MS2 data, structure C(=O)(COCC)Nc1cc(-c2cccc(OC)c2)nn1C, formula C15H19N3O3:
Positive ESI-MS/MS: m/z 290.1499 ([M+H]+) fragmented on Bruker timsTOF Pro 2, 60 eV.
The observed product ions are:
<peaks>
#1 x:77.039 | ab:24 | label:C6H5+
#2 x:117.057 | ab:23
#3 x:145.076 | ab:77 | label:C9H9N2+
#4 x:146.070 | ab:46 | label:C8H8N3+
#5 x:157.077 | ab:21 | label:C10H9N2+
#6 x:159.088 | ab:32
#7 x:160.083 | ab:20
#8 x:161.095 | ab:50
#9 x:172.087 | ab:30 | label:C10H10N3+
#10 x:173.071 | ab:32 | label:C10H9N2O+
#11 x:173.095 | ab:100
#12 x:187.087 | ab:38 | label:C11H11N2O+
#13 x:188.092 | ab:30
#14 x:189.090 | ab:28
#15 x:201.090 | ab:24
</peaks>
